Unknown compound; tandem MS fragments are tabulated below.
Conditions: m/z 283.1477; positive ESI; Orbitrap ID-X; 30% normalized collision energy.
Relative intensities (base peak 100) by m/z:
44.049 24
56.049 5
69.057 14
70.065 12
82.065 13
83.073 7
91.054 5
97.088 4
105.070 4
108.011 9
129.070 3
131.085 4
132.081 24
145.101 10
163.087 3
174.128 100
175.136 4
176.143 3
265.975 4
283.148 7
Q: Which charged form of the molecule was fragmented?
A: [M+H]+
Q: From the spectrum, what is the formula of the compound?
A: C14H22N2O2S
Q: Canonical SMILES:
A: CN(C)S(=O)(=O)N1CCC(Cc2ccccc2)CC1
